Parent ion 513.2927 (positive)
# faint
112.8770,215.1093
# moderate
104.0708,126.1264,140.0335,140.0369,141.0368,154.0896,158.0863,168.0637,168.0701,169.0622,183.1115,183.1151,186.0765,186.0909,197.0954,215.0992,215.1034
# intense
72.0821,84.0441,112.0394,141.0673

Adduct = [2M+H]+
Neutral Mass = 256.1423
Formula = C12H20N2O4
Fragments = 215.1034 C9H15N2O4+; 186.0765 C8H12NO4+; 169.0622 C7H9N2O3+; 141.0673 C6H9N2O2+; 112.0394 C5H6NO2+; 104.0708 C4H10NO2+; 84.0441 C4H6NO+; 72.0821 C4H10N+
Rdbe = 4
Name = ethyl 2-{[5-oxo-1-(propan-2-yl)pyrrolidin-3-yl]formamido}acetate
Smiles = CCOC(=O)CNC(=O)C1CC(=O)N(C(C)C)C1
Instrument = Bruker timsTOF Pro 2
Collision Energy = 60 eV
Ccs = 224.9
